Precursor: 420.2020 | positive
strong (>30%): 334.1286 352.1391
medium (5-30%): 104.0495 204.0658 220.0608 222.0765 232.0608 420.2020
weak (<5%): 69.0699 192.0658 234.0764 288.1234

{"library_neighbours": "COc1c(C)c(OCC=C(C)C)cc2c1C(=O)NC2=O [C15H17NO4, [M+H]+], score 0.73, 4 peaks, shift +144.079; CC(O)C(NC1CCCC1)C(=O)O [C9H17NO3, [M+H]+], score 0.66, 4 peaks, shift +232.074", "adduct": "[M+H]+", "neutral_mass": "419.1944", "candidate_formulas": "C22H29NO7 (+0.8 ppm), C16H36ClFN3O2PS (+2.1 ppm), C14H33N3O9S (+2.3 ppm), C13H26ClF4N9 (+2.7 ppm); 55 CHNOPSFCl formulas within 5 ppm", "formula": "C22H29NO7", "fragments": "352.1391 C17H22NO7+, 334.1286 C17H20NO6+, 232.0608 C12H10NO4+, 222.0765 C11H12NO4+, 220.0608 C11H10NO4+, 204.0658 C11H10NO3+, 104.0495 C7H6N+, 69.0699 C5H9+", "groups": "carboxylic acid, lactam, methoxy, benzene ring, prenyl", "smiles": "CCC(C)C(C(=O)O)N1Cc2c(OCC=C(C)C)c(C)c(OC)c(C(=O)O)c2C1=O", "instrument": "Orbitrap ID-X, MSn scans merged into one pseudo-MS2", "collision_energy": "merged NCE 15/20/40/60"}
